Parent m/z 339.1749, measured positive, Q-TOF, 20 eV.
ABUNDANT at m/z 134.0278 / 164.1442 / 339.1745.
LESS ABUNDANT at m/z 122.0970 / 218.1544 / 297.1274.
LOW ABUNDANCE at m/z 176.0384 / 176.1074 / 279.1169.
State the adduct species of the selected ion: [M+H]+
Give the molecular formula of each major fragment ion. 297.1274 C14H21N2O3S+; 218.1544 C14H20NO+; 176.0384 C6H10NO3S+; 164.1442 C11H18N+; 134.0278 C4H8NO2S+; 122.0970 C8H12N+
What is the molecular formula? C17H26N2O3S
Putative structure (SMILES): C(CN1CCCS1(=O)=O)C(=O)N(c1cc(C)ccc1C)C(C)C
Name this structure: N-(2,5-dimethylphenyl)-3-(1,1-dioxo-1lambda6,2-thiazolidin-2-yl)-N-(propan-2-yl)propanamide
